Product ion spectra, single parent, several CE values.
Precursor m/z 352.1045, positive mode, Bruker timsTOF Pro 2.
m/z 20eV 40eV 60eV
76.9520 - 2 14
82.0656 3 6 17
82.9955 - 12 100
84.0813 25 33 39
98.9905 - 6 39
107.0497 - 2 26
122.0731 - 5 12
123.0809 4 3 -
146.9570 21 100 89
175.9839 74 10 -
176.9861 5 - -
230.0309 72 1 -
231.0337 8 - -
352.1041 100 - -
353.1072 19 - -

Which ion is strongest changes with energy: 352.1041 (C17H22NO3S2+) at the low end, 82.9955 (C4H3S+) at the high end.
ADDUCT	[M+H]+
FRAGMENTS	230.0309 C9H12NO2S2+; 175.9839 C5H6NO2S2+; 146.9570 C4H3O2S2+; 122.0731 C8H10O+; 107.0497 C7H7O+; 84.0813 C5H10N+; 82.9955 C4H3S+; 82.0656 C5H8N+
FORMULA	C17H21NO3S2
SMILES	c1(S(=O)(=O)N2CCC(Oc3ccc(C)c(C)c3)CC2)ccsc1
